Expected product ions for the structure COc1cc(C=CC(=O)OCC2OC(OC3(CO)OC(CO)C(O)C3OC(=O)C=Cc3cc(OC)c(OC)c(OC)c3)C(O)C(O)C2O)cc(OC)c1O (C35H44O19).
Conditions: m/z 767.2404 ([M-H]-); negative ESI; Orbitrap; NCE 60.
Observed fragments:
MODERATE (5 to 30%): 175.0031. INTENSE (over 30%): 149.0236; 164.0472; 190.0262; 205.0498.
